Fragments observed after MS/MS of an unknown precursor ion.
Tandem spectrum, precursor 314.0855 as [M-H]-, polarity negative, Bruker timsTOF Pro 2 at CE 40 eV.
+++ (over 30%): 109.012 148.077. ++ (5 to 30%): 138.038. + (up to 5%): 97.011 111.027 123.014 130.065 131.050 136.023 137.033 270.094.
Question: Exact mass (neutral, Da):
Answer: 315.0929
Question: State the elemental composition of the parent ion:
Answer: C17H16NO3S-
Question: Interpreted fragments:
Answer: 148.077 C9H10NO-; 138.038 C7H8NS-; 109.012 C6H5S-
Question: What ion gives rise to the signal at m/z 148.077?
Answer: C9H10NO-
Question: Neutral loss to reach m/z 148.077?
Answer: C8H6O2S
Question: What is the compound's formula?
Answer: C17H17NO3S
Question: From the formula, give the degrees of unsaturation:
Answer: 10
Question: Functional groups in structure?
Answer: carboxylic acid, amide, benzene ring, thiophene
Question: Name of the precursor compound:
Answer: 4-(3-oxo-3-{4H,5H,6H,7H-thieno[3,2-c]pyridin-5-yl}propyl)benzoic acid
Question: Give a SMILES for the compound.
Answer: O=C(O)c1ccc(CCC(=O)N2CCc3sccc3C2)cc1
